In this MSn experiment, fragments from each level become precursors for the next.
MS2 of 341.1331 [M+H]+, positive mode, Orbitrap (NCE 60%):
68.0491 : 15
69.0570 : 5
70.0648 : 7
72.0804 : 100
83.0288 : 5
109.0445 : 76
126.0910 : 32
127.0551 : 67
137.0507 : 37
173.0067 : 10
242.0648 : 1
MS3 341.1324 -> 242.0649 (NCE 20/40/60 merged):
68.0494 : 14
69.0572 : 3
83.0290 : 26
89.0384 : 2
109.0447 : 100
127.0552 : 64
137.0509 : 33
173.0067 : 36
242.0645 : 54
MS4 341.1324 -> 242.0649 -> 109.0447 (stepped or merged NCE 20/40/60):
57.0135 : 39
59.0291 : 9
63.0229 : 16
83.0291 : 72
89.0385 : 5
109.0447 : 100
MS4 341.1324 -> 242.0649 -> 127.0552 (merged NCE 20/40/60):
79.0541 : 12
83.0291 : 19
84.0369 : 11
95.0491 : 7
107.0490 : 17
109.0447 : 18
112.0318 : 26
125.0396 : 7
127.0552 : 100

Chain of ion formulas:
C16H22FN2O3S+ -(C5H9NO)-> C11H13FNO2S+ -(C4H7NO2S)-> C7H6F+
1. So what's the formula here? C16H21FN2O3S
2. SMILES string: Cc1cc(F)cc(S(=O)(=O)N2CCC(C(=O)N3CCCC3)C2)c1
